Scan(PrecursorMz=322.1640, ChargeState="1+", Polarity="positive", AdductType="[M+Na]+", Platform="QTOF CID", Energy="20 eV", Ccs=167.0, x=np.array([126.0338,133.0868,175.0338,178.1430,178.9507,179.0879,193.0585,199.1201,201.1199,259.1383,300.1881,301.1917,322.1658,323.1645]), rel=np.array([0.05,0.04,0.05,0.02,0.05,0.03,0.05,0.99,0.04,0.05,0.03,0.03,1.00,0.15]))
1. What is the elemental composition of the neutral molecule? C16H21N5O
2. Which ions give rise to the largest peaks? 199.1201 C11H16N2Na+
3. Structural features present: tertiary amine, urea, benzene ring, pyrazole
4. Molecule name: 3-[(1H-pyrazol-3-yl)methyl]-1-[2-(1,2,3,4-tetrahydroisoquinolin-2-yl)ethyl]urea
5. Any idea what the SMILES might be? O=C(NCCN1CCc2ccccc2C1)NCc1cc[nH]n1
